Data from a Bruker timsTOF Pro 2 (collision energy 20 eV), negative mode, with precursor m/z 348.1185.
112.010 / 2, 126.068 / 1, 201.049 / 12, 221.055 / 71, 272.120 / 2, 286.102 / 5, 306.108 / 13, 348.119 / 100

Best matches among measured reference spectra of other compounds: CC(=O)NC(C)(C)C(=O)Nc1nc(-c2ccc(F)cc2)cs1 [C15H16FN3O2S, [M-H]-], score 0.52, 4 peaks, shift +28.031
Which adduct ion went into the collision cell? [M-H]-
Candidate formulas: C17H20FN3O2S (-0.7 ppm), C12H20F5N3OS (+3.0 ppm), C14H21F2N3O3S (-4.0 ppm); 76 CHNOPSFCl formulas within 10 ppm
Determine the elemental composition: C17H20FN3O2S
Elemental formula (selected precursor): C17H19FN3O2S-
Total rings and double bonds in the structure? 9
Report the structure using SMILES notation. CC(=O)NC(C)(C)C(=O)Nc1nc(C)c(Cc2ccccc2F)s1
